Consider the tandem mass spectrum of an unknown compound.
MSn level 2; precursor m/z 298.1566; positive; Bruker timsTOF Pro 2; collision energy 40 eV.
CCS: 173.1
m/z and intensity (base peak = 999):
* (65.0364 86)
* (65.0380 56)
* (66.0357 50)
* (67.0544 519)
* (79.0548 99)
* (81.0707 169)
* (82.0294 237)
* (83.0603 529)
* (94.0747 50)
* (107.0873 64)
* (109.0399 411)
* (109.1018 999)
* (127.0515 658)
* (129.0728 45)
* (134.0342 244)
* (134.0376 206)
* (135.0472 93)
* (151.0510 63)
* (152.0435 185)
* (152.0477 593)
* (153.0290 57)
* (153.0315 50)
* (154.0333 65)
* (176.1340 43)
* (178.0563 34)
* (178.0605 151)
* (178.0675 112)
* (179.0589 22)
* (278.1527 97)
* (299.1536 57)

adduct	[M+H]+
formula	C14H20FN3O3
smiles	CC(NC(=O)c1c(C(=O)O)cnn1C)C1CCC(F)CC1
